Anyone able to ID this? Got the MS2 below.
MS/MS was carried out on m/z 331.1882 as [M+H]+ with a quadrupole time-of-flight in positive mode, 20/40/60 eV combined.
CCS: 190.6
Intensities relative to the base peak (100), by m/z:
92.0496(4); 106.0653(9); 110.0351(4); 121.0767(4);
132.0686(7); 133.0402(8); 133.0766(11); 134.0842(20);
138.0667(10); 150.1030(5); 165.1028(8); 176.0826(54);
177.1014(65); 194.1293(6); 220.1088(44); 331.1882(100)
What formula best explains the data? C16H22N6O2
SMILES: CCn1cc(NC(=O)NCc2ccc(N3CCOCC3)nc2)cn1
